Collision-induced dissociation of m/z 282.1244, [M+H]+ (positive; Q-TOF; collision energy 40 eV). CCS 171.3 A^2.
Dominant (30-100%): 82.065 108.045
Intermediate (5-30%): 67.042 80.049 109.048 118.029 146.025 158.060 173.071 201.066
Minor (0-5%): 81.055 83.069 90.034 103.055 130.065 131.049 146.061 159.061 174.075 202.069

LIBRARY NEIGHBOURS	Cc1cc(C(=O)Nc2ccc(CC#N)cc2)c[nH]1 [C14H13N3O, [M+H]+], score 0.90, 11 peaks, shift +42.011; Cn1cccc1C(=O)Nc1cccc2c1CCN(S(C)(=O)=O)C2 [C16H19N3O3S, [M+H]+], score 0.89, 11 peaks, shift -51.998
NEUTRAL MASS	281.1164
CANDIDATE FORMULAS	C9H15N9S (0.0 ppm), C11H18F3N3S (-0.8 ppm), C7H17FN7O2P (+2.1 ppm), C16H15N3O2 (+2.5 ppm), C13H19ClF3N (+4.7 ppm); 21 CHNOPSFCl formulas within 10 ppm
FORMULA	C16H15N3O2
FRAGMENTS	108.045 C6H6NO+, 82.065 C5H8N+, 80.049 C5H6N+
SMILES	Cc1cnc(-c2cccc(NC(=O)c3cccn3C)c2)o1
